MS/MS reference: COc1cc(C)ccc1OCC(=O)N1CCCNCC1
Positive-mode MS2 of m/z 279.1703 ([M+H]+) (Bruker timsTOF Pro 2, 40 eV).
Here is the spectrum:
82.0664 → 39 C5H8N+
83.0736 → 19 C5H9N+
84.0818 → 5 C5H10N+
91.0552 → 10 C7H7+
98.0848 → 8 C5H10N2+
99.0689 → 8 C5H9NO+
99.0924 → 13 C5H11N2+
100.0767 → 5 C5H10NO+
101.1084 → 18 C5H13N2+
121.0651 → 6 C8H9O+
123.0450 → 15 C7H7O2+
123.0813 → 13 C8H11O+
135.0447 → 12 C8H7O2+
136.0528 → 100 C8H8O2+
138.0685 → 20 C8H10O2+
151.0764 → 34 C9H11O2+
Collision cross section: 165.8
